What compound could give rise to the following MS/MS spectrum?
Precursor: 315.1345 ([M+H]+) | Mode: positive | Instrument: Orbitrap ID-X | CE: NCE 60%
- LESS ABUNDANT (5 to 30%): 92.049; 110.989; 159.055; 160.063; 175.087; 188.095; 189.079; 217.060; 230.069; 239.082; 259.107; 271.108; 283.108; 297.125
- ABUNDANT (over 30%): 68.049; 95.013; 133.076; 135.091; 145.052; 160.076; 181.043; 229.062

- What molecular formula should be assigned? C17H18N2O4
- Which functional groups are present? amide; lactam; methoxy; benzene ring; furan
- Proposed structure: COc1ccc(NC(=O)c2ccco2)cc1N1CCCCC1=O
